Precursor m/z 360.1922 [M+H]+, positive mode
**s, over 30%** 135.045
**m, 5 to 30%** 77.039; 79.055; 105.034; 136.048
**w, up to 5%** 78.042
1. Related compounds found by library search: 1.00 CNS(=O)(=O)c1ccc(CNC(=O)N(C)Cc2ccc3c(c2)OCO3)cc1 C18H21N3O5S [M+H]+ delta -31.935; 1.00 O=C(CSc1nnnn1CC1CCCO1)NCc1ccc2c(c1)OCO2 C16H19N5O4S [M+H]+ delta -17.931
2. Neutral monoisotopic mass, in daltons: 359.1845
3. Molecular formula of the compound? C19H25N3O4
4. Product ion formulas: 135.045 C8H7O2+; 105.034 C7H5O+; 79.055 C6H7+; 77.039 C6H5+
5. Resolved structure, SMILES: OC(COCc1ccc2c(c1)OCO2)CN1CCC(c2cn[nH]c2)CC1
6. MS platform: Bruker timsTOF Pro 2
7. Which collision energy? 60 eV
8. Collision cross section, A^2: 179.6
